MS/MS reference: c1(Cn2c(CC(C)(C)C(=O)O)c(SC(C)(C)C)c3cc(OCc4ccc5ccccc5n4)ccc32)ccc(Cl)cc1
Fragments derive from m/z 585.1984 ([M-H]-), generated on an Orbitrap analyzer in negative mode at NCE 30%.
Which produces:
```text
x:89.043 | ab:19
x:216.048 | ab:3
x:217.056 | ab:7
x:231.072 | ab:2
x:309.091 | ab:3
x:310.099 | ab:3
x:342.071 | ab:100
x:368.050 | ab:29
x:373.136 | ab:20
x:399.141 | ab:5
x:404.118 | ab:3
x:425.121 | ab:9
x:443.132 | ab:10
x:483.129 | ab:2
x:484.137 | ab:2
x:495.092 | ab:13
x:510.116 | ab:24
x:567.187 | ab:6
x:585.197 | ab:17
```
